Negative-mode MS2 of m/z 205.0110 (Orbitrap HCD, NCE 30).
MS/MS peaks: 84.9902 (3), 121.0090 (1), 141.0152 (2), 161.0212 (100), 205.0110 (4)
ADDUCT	[M-H]-
FORMULA	C8H5F3O3
PRECURSOR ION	C8H4F3O3-
GROUPS	carboxylic acid, phenol, benzene ring, trifluoromethyl
SMILES	O=C(O)c1cc(O)cc(C(F)(F)F)c1
